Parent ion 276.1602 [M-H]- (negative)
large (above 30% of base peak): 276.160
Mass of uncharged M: 277.1678. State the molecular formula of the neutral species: C16H23NO3. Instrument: Orbitrap ID-X. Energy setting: NCE 20%.
